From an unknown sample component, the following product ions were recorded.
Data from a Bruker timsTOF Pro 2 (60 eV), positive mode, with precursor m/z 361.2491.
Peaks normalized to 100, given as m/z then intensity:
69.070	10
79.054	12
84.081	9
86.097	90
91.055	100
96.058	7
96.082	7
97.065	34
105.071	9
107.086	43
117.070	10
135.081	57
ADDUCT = [M+H]+
NEUTRAL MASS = 360.2413
PRECURSOR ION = C21H33N2O3+
FRAGMENTS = 135.081 C9H11O+, 91.055 C7H7+, 86.097 C5H12N+
DIAGNOSTIC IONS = 84.081 = tetrahydropyridinium (piperidine type)
FORMULA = C21H32N2O3
RDBE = 7
GROUPS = amide; tertiary amine; benzene ring; piperidine
NAME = 2-(4-methylphenoxy)-N-{[4-(piperidin-1-yl)oxan-4-yl]methyl}propanamide
SMILES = Cc1ccc(OC(C)C(=O)NCC2(N3CCCCC3)CCOCC2)cc1
